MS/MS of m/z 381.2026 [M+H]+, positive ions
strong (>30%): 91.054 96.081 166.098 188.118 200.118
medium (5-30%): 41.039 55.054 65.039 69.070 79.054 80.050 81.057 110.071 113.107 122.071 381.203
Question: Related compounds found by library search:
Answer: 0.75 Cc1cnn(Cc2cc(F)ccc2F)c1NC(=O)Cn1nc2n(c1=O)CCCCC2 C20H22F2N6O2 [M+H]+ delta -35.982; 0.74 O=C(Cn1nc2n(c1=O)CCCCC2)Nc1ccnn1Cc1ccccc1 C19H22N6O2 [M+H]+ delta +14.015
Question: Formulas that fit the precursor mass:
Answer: C25H26F2O (+0.4 ppm), C18H34FO3PS (+0.8 ppm), C15H24F4N6O (+1.4 ppm), C20H24N6O2 (-2.0 ppm), C18H23F3N6 (+4.5 ppm); 33 CHNOPSFCl formulas within 5 ppm
Question: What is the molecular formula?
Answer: C20H24N6O2
Question: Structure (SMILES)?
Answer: Cc1cc(NC(=O)Cn2nc3n(c2=O)CCCCC3)n(Cc2ccccc2)n1
Question: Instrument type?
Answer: Orbitrap ID-X, MSn scans merged into one pseudo-MS2
Question: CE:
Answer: merged NCE 20/30/40/60
